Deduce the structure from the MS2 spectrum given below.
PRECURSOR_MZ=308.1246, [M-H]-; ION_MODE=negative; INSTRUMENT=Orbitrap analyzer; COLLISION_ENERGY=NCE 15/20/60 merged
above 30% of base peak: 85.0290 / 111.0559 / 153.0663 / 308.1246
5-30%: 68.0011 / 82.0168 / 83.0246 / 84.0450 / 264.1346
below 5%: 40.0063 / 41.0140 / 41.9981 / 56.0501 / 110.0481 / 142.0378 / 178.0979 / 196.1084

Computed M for [M-H]-: 308.1246 + 1.0073 = 309.1319
Against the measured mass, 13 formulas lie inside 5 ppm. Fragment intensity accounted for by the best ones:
C9H20ClN7O3 +0.8 ppm, 91%
C12H21F2N3O2S -1.2 ppm, 100%
C14H19N3O5 -1.9 ppm, 100%
C15H20FN3OS +2.5 ppm, 57%
Parsimony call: C14H19N3O5 (-1.9 ppm, RDBE 7) beats C12H21F2N3O2S, which covers the fragments equally but needs more heteroatom kinds.
Fragment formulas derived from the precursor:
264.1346 C13H18N3O3-, loss of carbon dioxide (CO2)
153.0663 C7H9N2O2-, loss of C7H9NO3
111.0559 C5H7N2O-, loss of C9H11NO4
85.0290 C4H5O2-, loss of C10H13N3O3
83.0246 C3H3N2O-, loss of C11H15NO4
Bond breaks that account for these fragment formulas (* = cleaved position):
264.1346 *C1(C(=O)N2CCOC(c3noc(C(C)C)n3)C2)CC1
111.0559 *c1noc(C(C)C)n1
85.0290 *C1(C(=O)O)CC1
These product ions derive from CC(C)c1nc(C2CN(C(=O)C3(C(=O)O)CC3)CCO2)no1, molecular formula C14H19N3O5.
